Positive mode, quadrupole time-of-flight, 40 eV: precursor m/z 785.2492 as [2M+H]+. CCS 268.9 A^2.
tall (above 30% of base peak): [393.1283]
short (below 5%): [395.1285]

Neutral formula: C19H21FN2O4S.
